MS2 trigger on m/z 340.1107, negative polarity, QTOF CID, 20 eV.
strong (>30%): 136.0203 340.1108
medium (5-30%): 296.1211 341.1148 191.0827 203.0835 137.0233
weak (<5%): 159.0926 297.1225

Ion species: [M-H]-. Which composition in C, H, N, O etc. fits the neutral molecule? C18H16FN3O3. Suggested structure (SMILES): N#Cc1ccc(OC2CCN(c3ccc(C(=O)O)cn3)CC2)c(F)c1.
